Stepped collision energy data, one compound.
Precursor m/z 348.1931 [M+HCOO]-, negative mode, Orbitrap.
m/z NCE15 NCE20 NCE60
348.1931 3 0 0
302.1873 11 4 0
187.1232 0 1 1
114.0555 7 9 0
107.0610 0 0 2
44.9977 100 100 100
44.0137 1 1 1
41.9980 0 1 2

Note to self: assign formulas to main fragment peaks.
302.1873 C17H24N3O2-
Assigned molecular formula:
C17H25N3O2
Which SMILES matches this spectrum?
CC(O)CCNC(=O)Nc1ccccc1N1CC2CCC1C2
